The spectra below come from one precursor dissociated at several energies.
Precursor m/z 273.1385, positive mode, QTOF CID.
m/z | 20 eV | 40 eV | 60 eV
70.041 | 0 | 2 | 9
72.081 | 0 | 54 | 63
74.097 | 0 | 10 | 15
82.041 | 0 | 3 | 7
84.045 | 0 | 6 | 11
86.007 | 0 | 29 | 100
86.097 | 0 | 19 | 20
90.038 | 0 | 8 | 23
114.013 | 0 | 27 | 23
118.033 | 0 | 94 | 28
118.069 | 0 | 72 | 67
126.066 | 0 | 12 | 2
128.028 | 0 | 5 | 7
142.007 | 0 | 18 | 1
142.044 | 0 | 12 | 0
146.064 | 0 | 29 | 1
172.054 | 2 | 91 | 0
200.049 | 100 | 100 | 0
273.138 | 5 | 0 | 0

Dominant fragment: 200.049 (C7H10N3O2S+) at low energy, 86.007 (C3H4NS+) at high energy.
{"adduct": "[M+H]+", "fragments": "200.049 C7H10N3O2S+, 172.054 C6H10N3OS+, 146.064 C6H12NOS+, 142.044 C5H8N3S+, 142.007 C4H4N3OS+, 126.066 C5H8N3O+, 118.069 C5H12NS+, 118.033 C4H8NOS+", "formula": "C11H20N4O2S", "smiles": "CCN(CC)C(=O)CSc1nncn1CCOC"}
